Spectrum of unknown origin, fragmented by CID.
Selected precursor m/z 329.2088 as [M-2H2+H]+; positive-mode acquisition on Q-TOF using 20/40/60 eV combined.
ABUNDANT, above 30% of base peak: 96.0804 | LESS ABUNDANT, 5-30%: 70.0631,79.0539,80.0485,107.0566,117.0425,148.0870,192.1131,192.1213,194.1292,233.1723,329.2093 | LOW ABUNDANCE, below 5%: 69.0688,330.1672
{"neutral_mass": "332.2325", "precursor_ion": "C17H25N6O+", "formula": "C17H28N6O", "rdbe": "7", "groups": "lactam, secondary amine, tertiary amine, piperidine, piperazine", "smiles": "O=C1CNCCN1C1CCCN(Cc2nnc3n2CCCCC3)C1"}
